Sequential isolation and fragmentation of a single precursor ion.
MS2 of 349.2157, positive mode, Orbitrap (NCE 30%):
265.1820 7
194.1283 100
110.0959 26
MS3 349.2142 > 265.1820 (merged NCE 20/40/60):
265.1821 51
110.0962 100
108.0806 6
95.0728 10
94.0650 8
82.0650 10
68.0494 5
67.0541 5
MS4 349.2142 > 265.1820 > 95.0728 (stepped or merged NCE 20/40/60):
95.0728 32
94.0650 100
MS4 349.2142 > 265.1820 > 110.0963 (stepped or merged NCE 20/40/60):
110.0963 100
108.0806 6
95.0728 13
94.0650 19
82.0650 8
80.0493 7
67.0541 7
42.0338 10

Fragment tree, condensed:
C17H26FN6O+ -(C3H4N2O)-> C14H22FN4+ -(C7H10FN3)-> C7H12N+
Adduct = [M+H]+
Formula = C17H25FN6O
Smiles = CCc1ncnc(N(C)CC2CCN(Cc3noc(C)n3)CC2)c1F
